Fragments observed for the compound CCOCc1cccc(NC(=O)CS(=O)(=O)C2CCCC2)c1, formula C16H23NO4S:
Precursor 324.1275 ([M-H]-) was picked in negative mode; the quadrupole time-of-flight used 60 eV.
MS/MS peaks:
* [63.963,0.27] = O2S-
* [77.978,0.06] = CH2O2S-
* [78.986,1.00] = CH3O2S-
* [103.957,0.19] = C2O3S-
* [105.058,0.03]
* [106.066,0.12] = C7H8N-
* [150.092,0.09] = C9H12NO-
